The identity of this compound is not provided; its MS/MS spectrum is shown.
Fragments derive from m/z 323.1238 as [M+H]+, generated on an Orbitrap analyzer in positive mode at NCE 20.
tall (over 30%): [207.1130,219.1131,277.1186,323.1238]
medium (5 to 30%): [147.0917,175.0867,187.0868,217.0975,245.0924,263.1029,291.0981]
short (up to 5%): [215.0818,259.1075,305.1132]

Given [M+H]+, one obtains M = 323.1238 - 1.0073 = 322.1165 Da.
A 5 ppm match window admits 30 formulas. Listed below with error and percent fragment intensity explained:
C15H18N2O6 +0.1 ppm, 100%
C13H20F2N2O3S +0.8 ppm, 71%
C9H19N6O5P +3.3 ppm, 67%
C7H21F2N6O2PS +4.0 ppm, 65%
C16H14N6O2 -4.0 ppm, 53%
Record: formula C15H18N2O6; mass accuracy +0.1 ppm; RDBE 8; chosen by fragment support.
Which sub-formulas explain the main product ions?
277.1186 C14H17N2O4+, loss of formic acid (or H2O + CO) (CH2O2)
263.1029 C13H15N2O4+, loss of acetic acid (C2H4O2)
219.1131 C12H15N2O2+, loss of C3H4O4
207.1130 C11H15N2O2+, loss of C4H4O4
175.0867 C10H11N2O+, loss of C5H8O5
Give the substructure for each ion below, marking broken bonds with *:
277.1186 *COCC(=O)Nc1ccc2c(c1)CCCN2C(=O)OC
219.1131 *COCC(=O)Nc1ccc2c(c1)CCCN2*
207.1130 *Nc1ccc2c(c1)CCCN2C(=O)OC
Candidate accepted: COC(=O)N1CCCc2cc(NC(=O)COCC(=O)O)ccc21, C15H18N2O6.
